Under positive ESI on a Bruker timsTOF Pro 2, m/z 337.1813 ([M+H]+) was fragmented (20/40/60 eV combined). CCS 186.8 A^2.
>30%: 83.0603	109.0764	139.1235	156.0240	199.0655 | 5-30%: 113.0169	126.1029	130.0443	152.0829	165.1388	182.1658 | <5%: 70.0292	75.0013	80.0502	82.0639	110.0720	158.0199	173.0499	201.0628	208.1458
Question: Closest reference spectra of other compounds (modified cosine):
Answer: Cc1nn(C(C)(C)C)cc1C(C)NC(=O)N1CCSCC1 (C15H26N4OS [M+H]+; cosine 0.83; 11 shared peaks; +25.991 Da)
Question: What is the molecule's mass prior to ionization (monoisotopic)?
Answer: 336.1732
Question: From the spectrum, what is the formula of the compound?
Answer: C15H24N6OS
Question: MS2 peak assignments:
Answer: 199.0655 C7H11N4OS+; 156.0240 C5H6N3OS+; 139.1235 C8H15N2+; 109.0764 C6H9N2+; 83.0603 C4H7N2+
Question: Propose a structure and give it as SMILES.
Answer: CCc1nnc(NC(=O)NC(C)c2cn(C(C)(C)C)nc2C)s1
